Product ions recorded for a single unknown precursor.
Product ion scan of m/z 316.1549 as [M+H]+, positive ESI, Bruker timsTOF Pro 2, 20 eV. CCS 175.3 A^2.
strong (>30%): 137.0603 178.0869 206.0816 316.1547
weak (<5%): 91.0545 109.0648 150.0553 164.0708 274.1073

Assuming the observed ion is [M+H]+, M is 316.1549 - 1.0073 = 315.1476 Da.
There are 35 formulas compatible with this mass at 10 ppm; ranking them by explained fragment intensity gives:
C11H21N7O2S -0.4 ppm, 100%
C18H21NO4 +1.8 ppm, 100%
C13H22ClN5O2 +4.5 ppm, 100%
Tied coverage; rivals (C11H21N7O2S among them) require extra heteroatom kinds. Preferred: C18H21NO4, +1.8 ppm, RDBE 9.
Fragments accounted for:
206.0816 C11H12NO3+, loss of C7H10O
178.0869 C10H12NO2+, loss of C8H10O2
137.0603 C8H9O2+, loss of C10H13NO2
Output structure COc1ccc2c(c1)N(C(=O)c1occc1C(C)C)CC(C)O2, formula C18H21NO4.
